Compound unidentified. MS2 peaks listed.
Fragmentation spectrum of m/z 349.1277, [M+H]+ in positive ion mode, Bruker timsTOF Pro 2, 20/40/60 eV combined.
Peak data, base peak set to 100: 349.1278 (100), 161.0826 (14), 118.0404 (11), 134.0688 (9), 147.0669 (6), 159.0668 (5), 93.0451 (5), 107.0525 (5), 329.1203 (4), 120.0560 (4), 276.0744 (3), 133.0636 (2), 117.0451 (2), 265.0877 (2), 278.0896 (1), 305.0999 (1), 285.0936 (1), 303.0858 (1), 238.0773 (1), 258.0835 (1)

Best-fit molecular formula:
C17H15F3N4O
Proposed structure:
FC(F)(F)c1cccc(C2CN(c3ncnc4[nH]ccc34)CCO2)c1
Putative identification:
4-{7H-pyrrolo[2,3-d]pyrimidin-4-yl}-2-[3-(trifluoromethyl)phenyl]morpholine
